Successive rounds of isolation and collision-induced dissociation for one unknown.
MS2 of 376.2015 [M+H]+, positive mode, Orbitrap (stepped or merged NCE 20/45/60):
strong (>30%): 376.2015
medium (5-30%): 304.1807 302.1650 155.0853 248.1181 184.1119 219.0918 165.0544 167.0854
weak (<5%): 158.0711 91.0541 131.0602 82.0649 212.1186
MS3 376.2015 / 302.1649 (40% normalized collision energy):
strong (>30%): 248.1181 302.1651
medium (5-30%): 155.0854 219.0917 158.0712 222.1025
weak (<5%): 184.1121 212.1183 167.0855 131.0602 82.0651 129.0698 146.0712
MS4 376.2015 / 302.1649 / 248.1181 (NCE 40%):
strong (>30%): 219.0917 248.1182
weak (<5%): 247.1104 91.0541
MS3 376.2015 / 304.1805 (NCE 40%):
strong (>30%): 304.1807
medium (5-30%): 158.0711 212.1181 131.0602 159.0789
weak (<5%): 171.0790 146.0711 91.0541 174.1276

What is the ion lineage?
C23H26N3O2+, minus C3H6O2 gives C20H20N3+, minus C4H6 gives C16H14N3+
C23H26N3O2+, minus C3H4O2 gives C20H22N3+
Predicted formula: C23H25N3O2. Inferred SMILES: CCOC(=O)c1nc(N2CCC(Cc3ccccc3)CC2)c2ccccc2n1. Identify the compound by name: ethyl 4-(4-benzylpiperidin-1-yl)quinazoline-2-carboxylate.
